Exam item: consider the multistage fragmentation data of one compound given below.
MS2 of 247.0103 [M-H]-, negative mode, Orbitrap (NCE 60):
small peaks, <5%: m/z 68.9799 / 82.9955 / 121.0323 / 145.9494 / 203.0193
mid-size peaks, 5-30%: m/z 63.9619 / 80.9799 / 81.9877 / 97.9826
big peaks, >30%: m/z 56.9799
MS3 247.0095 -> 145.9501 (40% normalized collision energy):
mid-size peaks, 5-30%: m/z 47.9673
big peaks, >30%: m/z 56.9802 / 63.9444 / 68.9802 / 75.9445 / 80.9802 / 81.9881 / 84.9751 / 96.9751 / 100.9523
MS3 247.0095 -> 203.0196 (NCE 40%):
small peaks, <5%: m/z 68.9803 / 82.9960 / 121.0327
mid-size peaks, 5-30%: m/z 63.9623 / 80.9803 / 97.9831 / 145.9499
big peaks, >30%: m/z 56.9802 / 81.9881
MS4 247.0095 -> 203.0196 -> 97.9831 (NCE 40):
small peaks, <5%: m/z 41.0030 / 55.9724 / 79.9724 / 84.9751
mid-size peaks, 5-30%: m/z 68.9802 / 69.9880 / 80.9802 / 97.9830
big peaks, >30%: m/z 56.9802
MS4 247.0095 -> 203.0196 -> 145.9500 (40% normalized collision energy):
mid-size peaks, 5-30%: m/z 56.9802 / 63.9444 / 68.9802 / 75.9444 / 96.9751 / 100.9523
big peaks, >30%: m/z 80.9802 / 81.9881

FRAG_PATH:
C9H11O4S2- -(C5H9O2)-> C4H2O2S2-
C9H11O4S2- -(CO2)-> C8H11O2S2- -(C4H9OS)-> C4H2OS-
C9H11O4S2- -(CO2)-> C8H11O2S2- -(C4H9)-> C4H2O2S2-
Which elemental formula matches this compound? C9H12O4S2. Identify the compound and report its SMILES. s1c(C(=O)O)ccc1S(=O)(=O)C(C)(C)C.
